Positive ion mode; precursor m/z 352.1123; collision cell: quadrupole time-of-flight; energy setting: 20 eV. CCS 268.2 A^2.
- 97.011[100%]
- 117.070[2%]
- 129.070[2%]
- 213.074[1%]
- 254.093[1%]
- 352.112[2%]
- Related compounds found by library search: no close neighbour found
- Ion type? [M+H]+
- Give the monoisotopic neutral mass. 351.1041
- Give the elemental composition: C19H17N3O2S
- Proposed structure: N(Cc1cccs1)(C(=O)c1ccc(=O)[nH]n1)C1Cc2ccccc2C1
